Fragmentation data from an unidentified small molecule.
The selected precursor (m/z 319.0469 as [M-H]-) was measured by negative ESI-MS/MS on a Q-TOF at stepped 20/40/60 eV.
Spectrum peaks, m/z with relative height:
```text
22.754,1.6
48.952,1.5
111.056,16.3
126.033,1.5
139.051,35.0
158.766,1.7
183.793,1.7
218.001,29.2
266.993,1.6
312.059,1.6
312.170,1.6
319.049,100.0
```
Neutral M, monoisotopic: 320.0539
Which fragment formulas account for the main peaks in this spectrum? 139.051 C6H7N2O2-, 111.056 C5H7N2O-
Assign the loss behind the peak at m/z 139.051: C7H4ClF3
Molecular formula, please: C13H12ClF3N2O2
Annotated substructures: amide; benzene ring; trifluoromethyl; aryl chloride
Canonical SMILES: C=CCNC(=O)CNC(=O)c1cc(Cl)cc(C(F)(F)F)c1
Compound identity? 2-{[3-chloro-5-(trifluoromethyl)phenyl]formamido}-N-(prop-2-en-1-yl)acetamide
